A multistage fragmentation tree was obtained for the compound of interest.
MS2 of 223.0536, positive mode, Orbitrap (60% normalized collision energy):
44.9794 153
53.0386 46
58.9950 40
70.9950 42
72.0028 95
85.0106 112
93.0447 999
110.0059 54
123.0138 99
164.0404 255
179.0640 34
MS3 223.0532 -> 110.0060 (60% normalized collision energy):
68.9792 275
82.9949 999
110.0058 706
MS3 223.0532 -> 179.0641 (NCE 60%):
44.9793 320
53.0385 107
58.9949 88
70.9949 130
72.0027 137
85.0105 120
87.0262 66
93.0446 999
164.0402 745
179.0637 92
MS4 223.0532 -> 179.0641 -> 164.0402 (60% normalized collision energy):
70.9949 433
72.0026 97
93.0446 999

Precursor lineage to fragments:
C10H11N2O2S+ -(C5H7NO2)-> C5H4NS+
C10H11N2O2S+ -(CO2)-> C9H11N2S+ -(CH3)-> C8H8N2S+
What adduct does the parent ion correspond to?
[M+H]+
Which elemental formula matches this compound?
C10H10N2O2S
What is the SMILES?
CCc1nc(-n2cccc2)sc1C(=O)O
